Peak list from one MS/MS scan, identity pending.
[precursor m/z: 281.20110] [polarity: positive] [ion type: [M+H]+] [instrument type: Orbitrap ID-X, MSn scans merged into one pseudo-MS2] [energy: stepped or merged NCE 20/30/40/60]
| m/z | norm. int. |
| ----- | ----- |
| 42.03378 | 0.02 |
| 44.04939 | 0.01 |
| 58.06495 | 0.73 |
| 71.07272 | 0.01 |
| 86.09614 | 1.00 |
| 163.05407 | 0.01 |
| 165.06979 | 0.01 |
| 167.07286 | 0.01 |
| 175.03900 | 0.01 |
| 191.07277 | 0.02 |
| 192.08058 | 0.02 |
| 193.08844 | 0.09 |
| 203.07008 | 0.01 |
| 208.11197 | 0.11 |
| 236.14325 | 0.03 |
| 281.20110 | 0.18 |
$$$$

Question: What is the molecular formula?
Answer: C19H24N2
Question: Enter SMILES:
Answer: CN(C)CCCN1c2ccccc2CCc2ccccc21
Question: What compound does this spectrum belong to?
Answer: imipramine
